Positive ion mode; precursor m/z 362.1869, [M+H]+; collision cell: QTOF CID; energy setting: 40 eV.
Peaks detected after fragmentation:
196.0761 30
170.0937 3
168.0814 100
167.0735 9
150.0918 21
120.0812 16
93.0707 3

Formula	C22H23N3O2
Groups	amide, methoxy, benzene ring, pyridine
Smiles	COc1c(C)cnc(CNC(=O)c2c3c(nc4ccccc24)CCC3)c1C
Name	N-[(4-methoxy-3,5-dimethylpyridin-2-yl)methyl]-1H,2H,3H-cyclopenta[b]quinoline-9-carboxamide
